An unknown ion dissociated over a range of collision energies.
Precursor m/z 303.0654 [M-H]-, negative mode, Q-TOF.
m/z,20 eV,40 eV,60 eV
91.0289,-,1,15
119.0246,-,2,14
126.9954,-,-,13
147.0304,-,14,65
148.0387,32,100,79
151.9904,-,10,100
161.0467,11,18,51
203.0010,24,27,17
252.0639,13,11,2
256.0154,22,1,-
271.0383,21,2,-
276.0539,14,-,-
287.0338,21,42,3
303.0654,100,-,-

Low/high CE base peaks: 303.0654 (C14H12ClN4O2-) / 151.9904 (C7H3ClNO-).
{"formula": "C14H13ClN4O2", "smiles": "COc1ccc(Cl)cc1CNc1ncnc2onc(C)c12"}
